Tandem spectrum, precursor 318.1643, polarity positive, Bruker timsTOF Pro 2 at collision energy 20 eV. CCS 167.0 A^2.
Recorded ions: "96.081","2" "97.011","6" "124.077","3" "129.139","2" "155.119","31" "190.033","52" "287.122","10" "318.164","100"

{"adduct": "[M+H]+", "neutral_losses": "CH5N (methylamine) to 287.122", "formula": "C17H23N3OS", "smiles": "CNCC1CCCN(C(=O)c2cccn2Cc2cccs2)C1", "name": "methyl[(1-{1-[(thiophen-2-yl)methyl]-1H-pyrrole-2-carbonyl}piperidin-3-yl)methyl]amine"}
